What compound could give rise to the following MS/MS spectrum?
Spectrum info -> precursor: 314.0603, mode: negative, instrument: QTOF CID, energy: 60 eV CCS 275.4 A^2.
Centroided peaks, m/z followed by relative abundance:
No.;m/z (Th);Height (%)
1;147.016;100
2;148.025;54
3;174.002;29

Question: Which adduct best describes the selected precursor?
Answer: [M-H]-
Question: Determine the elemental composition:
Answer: C15H13N3O3S
Question: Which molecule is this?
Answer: 5-(1,5-dimethyl-1H-pyrazole-4-amido)-1-benzothiophene-2-carboxylic acid
Question: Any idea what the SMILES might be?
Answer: n1cc(C(=O)Nc2ccc3sc(C(=O)O)cc3c2)c(C)n1C
